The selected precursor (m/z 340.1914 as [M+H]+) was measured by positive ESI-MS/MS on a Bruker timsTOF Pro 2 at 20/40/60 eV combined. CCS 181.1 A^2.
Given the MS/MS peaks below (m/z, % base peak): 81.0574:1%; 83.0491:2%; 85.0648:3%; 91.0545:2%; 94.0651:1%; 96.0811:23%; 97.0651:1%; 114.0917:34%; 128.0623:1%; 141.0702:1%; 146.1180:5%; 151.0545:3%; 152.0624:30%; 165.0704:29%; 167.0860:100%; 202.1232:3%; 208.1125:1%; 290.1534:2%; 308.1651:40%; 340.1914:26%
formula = C21H25NO3
smiles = c1cccc(C(C(=O)N2CCC(CO)(OC)CC2)c2ccccc2)c1
name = 1-[4-(hydroxymethyl)-4-methoxypiperidin-1-yl]-2,2-diphenylethan-1-one
